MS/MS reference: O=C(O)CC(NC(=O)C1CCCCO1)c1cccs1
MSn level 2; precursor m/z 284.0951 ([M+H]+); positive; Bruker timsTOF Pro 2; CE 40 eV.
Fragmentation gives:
# dominant [above 30% of base peak]
113.007, 85.066
# intermediate [5-30%]
85.012, 111.027
# minor [below 5%]
86.014, 155.018
Collision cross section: 162.0
